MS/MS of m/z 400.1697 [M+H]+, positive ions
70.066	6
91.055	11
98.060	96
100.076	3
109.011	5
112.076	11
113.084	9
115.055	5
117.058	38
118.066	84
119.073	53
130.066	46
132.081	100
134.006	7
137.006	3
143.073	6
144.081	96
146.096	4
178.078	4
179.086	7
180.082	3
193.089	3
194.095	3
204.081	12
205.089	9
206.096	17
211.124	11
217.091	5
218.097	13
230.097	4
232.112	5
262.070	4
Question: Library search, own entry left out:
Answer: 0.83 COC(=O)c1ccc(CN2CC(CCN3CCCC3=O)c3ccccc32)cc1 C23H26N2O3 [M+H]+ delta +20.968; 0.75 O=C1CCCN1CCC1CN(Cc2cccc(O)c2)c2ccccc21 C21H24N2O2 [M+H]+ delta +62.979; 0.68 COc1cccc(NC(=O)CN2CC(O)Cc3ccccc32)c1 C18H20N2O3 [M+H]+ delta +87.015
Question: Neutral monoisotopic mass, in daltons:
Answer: 399.1617
Question: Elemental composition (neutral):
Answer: C21H25N3O3S
Question: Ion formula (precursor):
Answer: C21H26N3O3S+
Question: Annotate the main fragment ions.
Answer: 206.096 C15H12N+, 144.081 C10H10N+, 132.081 C9H10N+, 130.066 C9H8N+, 119.073 C8H9N+, 118.066 C8H8N+, 117.058 C8H7N+, 98.060 C5H8NO+
Question: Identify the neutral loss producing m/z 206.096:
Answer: C6H14N2O3S
Question: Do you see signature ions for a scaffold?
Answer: 91.055 = benzyl/tropylium
Question: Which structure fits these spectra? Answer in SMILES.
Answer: NS(=O)(=O)c1ccccc1CN1CC(CCN2CCCC2=O)c2ccccc21
Question: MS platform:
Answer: Bruker timsTOF Pro 2
Question: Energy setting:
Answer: 60 eV
Question: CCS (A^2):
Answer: 185.3
